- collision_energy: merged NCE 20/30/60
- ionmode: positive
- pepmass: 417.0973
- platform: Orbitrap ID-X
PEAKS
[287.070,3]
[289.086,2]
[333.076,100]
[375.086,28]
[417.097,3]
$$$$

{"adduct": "[M+H]+", "formula": "C24H16O7", "smiles": "CC(=O)Oc1ccc2c(c1)Oc1cc(OC(C)=O)ccc1C21OC(=O)c2ccccc21", "name": "Fluorescein diacetate"}
